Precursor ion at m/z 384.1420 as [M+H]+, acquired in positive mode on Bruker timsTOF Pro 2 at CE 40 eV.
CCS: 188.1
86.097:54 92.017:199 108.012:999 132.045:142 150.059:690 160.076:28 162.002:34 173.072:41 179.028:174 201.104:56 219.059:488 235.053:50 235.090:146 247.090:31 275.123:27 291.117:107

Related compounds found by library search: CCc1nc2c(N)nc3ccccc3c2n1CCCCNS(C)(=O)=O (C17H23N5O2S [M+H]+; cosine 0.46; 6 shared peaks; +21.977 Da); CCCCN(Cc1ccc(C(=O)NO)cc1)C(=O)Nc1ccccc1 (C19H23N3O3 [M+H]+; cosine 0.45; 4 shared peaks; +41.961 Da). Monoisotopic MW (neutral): 383.1337. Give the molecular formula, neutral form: C17H25N3O3S2. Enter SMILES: CCCCn1c(SCCCS(=O)(=O)N(C)C)nc2ccccc2c1=O.
